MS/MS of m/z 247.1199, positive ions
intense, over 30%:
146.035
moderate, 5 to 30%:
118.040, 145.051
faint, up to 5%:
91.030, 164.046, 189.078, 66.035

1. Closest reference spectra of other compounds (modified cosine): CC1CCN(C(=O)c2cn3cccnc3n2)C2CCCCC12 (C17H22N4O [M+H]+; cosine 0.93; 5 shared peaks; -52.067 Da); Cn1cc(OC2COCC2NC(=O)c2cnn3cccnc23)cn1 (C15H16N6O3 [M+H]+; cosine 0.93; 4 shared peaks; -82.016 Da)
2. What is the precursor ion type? [M+H]+
3. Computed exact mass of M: 246.1117
4. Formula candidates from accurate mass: C12H14N4O2 (+3.9 ppm), C6H16F2N4O4 (-5.4 ppm), C12H22OS2 (+5.8 ppm), C11H18O6 (+9.3 ppm), C9H18N4O2S (-9.8 ppm); 12 CHNOPSFCl formulas within 10 ppm
5. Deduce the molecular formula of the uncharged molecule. C12H14N4O2
6. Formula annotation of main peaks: 146.035 C7H4N3O+, 145.051 C7H5N4+, 118.040 C6H4N3+
7. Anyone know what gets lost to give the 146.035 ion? C5H11NO
8. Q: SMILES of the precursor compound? CC1COCCN1C(=O)c1cn2cccnc2n1
9. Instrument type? Bruker timsTOF Pro 2
10. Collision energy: 40 eV
